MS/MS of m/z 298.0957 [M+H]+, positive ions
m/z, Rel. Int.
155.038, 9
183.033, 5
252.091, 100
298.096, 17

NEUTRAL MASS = 297.0880
FORMULA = C13H16ClN3O3
FRAGMENTS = 252.091 C12H15ClN3O+; 183.033 C8H8ClN2O+; 155.038 C7H8ClN2+
SMILES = CC(C)c1ncc(Cl)c(C(=O)N2CCCC2C(=O)O)n1
INSTRUMENT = Bruker timsTOF Pro 2
COLLISION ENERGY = 20 eV
CCS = 161.7
